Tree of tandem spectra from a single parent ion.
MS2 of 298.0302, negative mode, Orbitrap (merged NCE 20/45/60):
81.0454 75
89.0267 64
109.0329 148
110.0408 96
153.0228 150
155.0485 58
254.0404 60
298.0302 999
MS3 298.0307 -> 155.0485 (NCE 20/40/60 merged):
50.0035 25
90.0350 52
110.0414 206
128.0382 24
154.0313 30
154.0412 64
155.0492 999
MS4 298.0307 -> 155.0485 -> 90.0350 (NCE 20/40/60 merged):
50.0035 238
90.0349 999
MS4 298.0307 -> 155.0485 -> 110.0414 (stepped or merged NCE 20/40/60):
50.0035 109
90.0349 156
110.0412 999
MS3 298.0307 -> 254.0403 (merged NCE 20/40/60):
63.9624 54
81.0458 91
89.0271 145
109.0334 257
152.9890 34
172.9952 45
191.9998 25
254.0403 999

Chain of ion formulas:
C11H9FN3O4S- -(CO2)-> C10H9FN3O2S-
Fragmented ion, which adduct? [M-H]-
Candidate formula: C11H10FN3O4S
Structure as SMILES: c1(NS(=O)(=O)c2cnn(C)c2)ccc(C(=O)O)cc1F
